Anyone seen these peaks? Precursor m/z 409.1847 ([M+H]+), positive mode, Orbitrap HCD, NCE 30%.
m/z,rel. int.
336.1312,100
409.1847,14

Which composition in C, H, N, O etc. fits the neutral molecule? C20H23F3N4O2. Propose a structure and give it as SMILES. CCC(=O)NCc1nc2c(n1CC)CN(C(=O)c1ccccc1C(F)(F)F)CC2.
